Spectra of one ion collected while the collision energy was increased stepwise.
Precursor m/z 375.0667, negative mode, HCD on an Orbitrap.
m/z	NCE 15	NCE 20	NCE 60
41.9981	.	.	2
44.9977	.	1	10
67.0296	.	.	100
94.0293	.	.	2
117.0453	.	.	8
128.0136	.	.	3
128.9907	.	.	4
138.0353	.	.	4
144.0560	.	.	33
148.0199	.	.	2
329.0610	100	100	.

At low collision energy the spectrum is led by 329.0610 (C16H11ClFN4O-); at high energy, 67.0296 (C3H3N2-) takes over.
Ion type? [M+HCOO]-
Major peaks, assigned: 329.0610 C16H11ClFN4O-; 144.0560 C8H6N3-; 67.0296 C3H3N2-
Write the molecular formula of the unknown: C16H12ClFN4O
Structure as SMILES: O=C(NCc1ccc(F)c(Cl)c1)c1ccc(-n2cccn2)nc1
